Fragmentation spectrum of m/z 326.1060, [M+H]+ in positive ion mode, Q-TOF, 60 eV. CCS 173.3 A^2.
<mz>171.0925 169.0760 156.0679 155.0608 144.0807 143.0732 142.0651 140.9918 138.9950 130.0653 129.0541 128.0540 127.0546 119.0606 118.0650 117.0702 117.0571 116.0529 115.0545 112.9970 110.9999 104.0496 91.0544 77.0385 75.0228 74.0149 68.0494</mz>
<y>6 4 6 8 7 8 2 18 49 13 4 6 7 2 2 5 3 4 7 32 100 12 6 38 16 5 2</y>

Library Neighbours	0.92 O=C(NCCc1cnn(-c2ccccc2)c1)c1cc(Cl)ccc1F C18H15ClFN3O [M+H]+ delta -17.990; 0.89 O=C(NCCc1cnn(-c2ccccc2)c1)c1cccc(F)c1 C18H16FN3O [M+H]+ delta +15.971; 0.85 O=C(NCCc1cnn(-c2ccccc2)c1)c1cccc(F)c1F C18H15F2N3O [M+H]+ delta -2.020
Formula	C18H16ClN3O
Fragments	138.9950 C7H4ClO+, 130.0653 C9H8N+, 110.9999 C6H4Cl+, 77.0385 C6H5+, 75.0228 C6H3+
Smiles	O=C(NCCc1cnn(-c2ccccc2)c1)c1ccccc1Cl
